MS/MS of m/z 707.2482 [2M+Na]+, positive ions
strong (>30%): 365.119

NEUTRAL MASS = 342.1292
FORMULA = C18H16F2N4O
FRAGMENTS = 365.119 C18H16F2N4NaO+
INSTRUMENT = Bruker timsTOF Pro 2
COLLISION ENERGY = stepped 20/40/60 eV
CCS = 266.5
